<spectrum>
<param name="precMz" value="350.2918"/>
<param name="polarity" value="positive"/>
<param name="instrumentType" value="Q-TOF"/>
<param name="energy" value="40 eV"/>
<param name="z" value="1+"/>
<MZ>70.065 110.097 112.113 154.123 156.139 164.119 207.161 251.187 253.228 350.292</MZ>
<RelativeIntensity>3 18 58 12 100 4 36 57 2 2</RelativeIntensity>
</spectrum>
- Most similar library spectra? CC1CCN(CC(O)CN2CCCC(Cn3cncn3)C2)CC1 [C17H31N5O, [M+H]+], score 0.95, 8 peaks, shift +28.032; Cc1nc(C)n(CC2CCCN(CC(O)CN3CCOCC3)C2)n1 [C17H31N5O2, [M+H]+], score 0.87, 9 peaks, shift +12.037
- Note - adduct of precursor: [M+H]+
- Candidate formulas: C19H35N5O (+1.0 ppm), C16H36FN5O2 (-2.2 ppm), C18H39NO5 (+4.9 ppm), C19H40FNOS (+8.8 ppm); 7 CHNOPSFCl formulas within 10 ppm
- Write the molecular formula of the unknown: C19H35N5O
- PRECURSOR_FORMULA: C19H36N5O+
- Annotate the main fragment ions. 251.187 C13H23N4O+; 156.139 C9H18NO+; 112.113 C7H14N+
- What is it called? 1-{3-[(3,5-dimethyl-1H-1,2,4-triazol-1-yl)methyl]piperidin-1-yl}-3-(4-methylpiperidin-1-yl)propan-2-ol
- Compound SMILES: Cc1nc(C)n(CC2CCCN(CC(O)CN3CCC(C)CC3)C2)n1
